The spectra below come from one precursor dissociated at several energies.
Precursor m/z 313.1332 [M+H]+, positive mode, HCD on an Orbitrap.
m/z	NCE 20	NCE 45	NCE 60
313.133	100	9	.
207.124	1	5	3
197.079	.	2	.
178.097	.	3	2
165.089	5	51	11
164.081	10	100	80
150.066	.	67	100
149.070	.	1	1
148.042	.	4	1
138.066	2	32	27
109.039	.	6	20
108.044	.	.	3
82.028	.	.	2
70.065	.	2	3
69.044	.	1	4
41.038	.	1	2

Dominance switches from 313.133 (C13H21N4O3S+) to 150.066 (C7H8N3O+) across the collision energy range.
- Molecular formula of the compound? C13H20N4O3S
- Inferred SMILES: COc1ccnc(N2CC(CN(C)S(=O)(=O)C3CC3)C2)n1
